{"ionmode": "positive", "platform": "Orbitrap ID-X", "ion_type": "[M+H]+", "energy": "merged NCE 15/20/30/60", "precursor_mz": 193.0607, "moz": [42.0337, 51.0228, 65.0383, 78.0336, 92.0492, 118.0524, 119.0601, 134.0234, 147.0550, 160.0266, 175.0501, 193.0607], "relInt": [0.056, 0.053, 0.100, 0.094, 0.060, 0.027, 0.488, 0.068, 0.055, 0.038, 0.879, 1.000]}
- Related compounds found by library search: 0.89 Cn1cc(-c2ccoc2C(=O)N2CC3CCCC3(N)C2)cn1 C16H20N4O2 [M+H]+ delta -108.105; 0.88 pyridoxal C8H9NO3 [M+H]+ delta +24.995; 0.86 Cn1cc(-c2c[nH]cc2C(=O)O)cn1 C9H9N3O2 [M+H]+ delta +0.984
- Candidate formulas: C9H8N2O3 (-0.4 ppm), C7H10F2N2S (+0.8 ppm)
- Formula: C9H8N2O3
- Major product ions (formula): 175.0501 C9H7N2O2+; 160.0266 C8H4N2O2+; 147.0550 C8H7N2O+; 119.0601 C7H7N2+; 51.0228 C4H3+
- Detected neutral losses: H2O (water) to 175.0501, CH2O2 (formic acid (or H2O + CO)) to 147.0550
- Enter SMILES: o1ccc(-c2cnn(C)c2)c1C(=O)O
